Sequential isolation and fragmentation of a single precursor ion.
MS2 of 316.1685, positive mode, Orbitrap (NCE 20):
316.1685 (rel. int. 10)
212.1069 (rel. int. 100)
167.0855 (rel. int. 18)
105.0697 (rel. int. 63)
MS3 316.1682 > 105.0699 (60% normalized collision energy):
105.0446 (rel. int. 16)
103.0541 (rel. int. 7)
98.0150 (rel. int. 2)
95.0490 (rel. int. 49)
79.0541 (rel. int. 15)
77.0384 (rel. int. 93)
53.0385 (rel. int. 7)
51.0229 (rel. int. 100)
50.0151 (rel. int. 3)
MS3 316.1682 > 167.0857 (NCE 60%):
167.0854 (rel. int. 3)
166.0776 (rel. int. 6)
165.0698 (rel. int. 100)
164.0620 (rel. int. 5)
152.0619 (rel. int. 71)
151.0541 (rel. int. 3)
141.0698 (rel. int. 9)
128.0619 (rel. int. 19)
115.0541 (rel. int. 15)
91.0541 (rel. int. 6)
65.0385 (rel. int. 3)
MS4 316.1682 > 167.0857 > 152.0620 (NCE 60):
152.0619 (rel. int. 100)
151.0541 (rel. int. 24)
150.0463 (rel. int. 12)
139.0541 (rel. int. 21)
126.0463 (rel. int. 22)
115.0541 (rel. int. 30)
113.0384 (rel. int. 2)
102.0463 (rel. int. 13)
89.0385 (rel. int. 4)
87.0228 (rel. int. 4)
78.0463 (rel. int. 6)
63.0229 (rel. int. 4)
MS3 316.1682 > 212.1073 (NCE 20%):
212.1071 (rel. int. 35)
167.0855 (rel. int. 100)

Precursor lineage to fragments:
C22H22NO+ -(C14H13NO)-> C8H9+
C22H22NO+ -(C9H11NO)-> C13H11+ -(CH3)-> C12H8+
C22H22NO+ -(C8H8)-> C14H14NO+
{"adduct": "[M+H]+", "formula": "C22H21NO", "smiles": "CC(NC(=O)Cc1ccc(-c2ccccc2)cc1)c1ccccc1"}
